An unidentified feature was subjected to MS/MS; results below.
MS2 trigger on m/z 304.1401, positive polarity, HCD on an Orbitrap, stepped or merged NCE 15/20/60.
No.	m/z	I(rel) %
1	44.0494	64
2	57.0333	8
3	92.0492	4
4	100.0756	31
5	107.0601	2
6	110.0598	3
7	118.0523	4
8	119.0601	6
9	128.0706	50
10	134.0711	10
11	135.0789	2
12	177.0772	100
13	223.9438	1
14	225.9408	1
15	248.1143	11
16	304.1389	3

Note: [M+H]+ assumed; M = 304.1401 - 1.0073 = 303.1328 Da.
How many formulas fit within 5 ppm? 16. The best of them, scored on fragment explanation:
C14H17N5O3 -1.0 ppm, 99%
C9H18ClN9O +1.8 ppm, 82%
C7H23ClN7O2P -3.7 ppm, 73%
C11H18FN5O4 -4.8 ppm, 65%
Assigning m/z 128.0706 as C6H10NO2+ works for C14H17N5O3; the same peak has no subformula in C9H18ClN9O.
Since C14H17N5O3 explains more fragment intensity than any rival, it was chosen (-1.0 ppm, RDBE 9).
Fragment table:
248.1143 C11H14N5O2+, loss of C3H4O
177.0772 C8H9N4O+, loss of C6H9NO2
134.0711 C7H8N3+, loss of C7H10N2O3
128.0706 C6H10NO2+, loss of C8H8N4O
100.0756 C5H10NO+, loss of C9H8N4O2
57.0333 C3H5O+, loss of C11H13N5O2
44.0494 C2H6N+, loss of C12H12N4O3
Hence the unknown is CCC(=O)NC(C)C(=O)Nc1cccc(-c2n[nH]c(=O)[nH]2)c1, corresponding to C14H17N5O3.
